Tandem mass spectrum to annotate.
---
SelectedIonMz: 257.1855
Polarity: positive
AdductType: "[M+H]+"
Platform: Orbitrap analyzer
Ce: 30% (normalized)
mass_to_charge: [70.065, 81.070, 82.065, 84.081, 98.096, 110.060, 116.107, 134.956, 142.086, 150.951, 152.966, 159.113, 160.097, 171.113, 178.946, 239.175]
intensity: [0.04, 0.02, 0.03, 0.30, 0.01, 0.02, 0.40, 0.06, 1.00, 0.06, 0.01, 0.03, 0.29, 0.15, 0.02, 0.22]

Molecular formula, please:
C13H24N2O3
Give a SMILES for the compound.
COC1CCCN(C(=O)NCCC2(O)CCC2)C1
Structure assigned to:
N-[2-(1-hydroxycyclobutyl)ethyl]-3-methoxypiperidine-1-carboxamide
